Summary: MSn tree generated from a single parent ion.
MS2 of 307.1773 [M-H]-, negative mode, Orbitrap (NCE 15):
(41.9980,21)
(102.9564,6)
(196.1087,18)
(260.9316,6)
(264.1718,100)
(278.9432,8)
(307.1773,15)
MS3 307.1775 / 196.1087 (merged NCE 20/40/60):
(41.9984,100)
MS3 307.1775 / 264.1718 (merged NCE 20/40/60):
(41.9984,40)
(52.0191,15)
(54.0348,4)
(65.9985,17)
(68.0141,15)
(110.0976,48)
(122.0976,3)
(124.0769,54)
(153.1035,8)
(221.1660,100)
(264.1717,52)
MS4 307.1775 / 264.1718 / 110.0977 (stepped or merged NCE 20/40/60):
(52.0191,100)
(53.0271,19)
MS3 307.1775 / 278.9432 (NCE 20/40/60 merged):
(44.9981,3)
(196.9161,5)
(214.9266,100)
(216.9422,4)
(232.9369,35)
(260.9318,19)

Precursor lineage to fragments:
C15H23N4O3-, minus C6H9NO gives C9H14N3O2-
C15H23N4O3-, minus CHNO gives C14H22N3O2-
Formula	C15H24N4O3
Smiles	C1CCC1CNC(=O)NCc1cn(C(C)(C)C)c(=O)[nH]c1=O
